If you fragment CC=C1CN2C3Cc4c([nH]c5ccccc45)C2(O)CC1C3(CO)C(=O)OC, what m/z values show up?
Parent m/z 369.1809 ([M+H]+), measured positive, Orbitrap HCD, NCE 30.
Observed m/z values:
(132.0807,3);(159.0916,6);(166.0863,100);(174.0914,11);(184.0759,5);(201.1024,12);(238.1079,4);(265.1337,12);(307.1447,3);(327.1707,5);(351.1702,3);(369.1808,32)
